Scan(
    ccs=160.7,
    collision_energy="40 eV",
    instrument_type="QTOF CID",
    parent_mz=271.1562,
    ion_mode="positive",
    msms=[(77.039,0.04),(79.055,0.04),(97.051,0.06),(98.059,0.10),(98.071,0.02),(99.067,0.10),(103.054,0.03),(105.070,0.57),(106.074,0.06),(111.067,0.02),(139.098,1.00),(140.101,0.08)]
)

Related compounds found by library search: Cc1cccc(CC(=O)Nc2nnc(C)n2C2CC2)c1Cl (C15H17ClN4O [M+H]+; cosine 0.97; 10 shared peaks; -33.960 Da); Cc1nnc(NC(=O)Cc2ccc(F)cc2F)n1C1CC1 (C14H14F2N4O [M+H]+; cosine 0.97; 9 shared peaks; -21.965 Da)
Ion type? [M+H]+
Possible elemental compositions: C12H19FN4O2 (-1.0 ppm), C15H18N4O (+3.2 ppm), C14H23ClN2O (-3.6 ppm); 16 CHNOPSFCl formulas within 10 ppm
Which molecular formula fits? C15H18N4O
What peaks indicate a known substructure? 77.039 = phenyl
Deduced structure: Cc1ccc(CC(=O)Nc2nnc(C)n2C2CC2)cc1
